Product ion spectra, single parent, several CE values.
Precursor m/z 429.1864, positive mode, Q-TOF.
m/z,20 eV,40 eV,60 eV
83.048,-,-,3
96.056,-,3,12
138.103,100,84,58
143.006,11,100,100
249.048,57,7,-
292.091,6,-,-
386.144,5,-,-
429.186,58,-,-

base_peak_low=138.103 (C7H12N3+); base_peak_high=143.006 (C7H5ClF+)
Question: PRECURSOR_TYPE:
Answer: [M+H]+
Question: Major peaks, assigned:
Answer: 249.048 C14H11ClFO+; 143.006 C7H5ClF+; 138.103 C7H12N3+; 96.056 C4H6N3+
Question: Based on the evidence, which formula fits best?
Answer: C23H26ClFN4O
Question: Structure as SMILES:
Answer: CC(NCc1ccc(OCc2c(F)cccc2Cl)cc1)c1nnc2n1CCCCC2
